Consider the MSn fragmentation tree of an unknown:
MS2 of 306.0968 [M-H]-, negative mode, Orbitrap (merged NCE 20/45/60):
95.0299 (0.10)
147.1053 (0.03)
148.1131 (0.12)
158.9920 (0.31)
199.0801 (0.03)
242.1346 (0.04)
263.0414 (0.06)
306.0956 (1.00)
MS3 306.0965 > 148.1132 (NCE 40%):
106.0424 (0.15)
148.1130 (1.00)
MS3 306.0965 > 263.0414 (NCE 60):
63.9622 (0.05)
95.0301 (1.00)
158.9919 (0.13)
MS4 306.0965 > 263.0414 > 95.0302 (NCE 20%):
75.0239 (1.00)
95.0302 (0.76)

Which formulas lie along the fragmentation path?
C16H17FNO2S- -(C6H3FO2S)-> C10H14N-
formula	C16H18FNO2S
smiles	c1cc(F)ccc1S(=O)(=O)Nc1ccc(CCCC)cc1
